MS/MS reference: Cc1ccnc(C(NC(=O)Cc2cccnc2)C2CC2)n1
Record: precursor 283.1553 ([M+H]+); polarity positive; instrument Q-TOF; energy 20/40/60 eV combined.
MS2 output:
Strong [>30%]: 132.0689 [C8H8N2+]; 147.0925 [C9H11N2+]
Medium [5-30%]: 92.0502 [C6H6N+]; 120.0451 [C7H6NO+]; 131.0612 [C8H7N2+]; 145.0768 [C9H9N2+]; 164.1190 [C9H14N3+]; 283.1567 [C16H19N4O+]
Weak [<5%]: 93.0578 [C6H7N+]; 104.0507 [C7H6N+]; 122.0721 [C6H8N3+]; 137.0716 [C7H9N2O+]
